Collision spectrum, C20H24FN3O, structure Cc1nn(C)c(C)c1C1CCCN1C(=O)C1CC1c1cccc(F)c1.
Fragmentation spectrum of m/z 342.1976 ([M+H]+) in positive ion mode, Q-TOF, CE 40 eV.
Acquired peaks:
- 163.0561 = 1000
- 70.0653 = 716
- 135.0611 = 658
- 145.0455 = 656
- 163.1233 = 133
- 115.0549 = 101
- 111.0924 = 71
- 173.0513 = 62
Ion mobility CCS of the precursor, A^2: 189.2
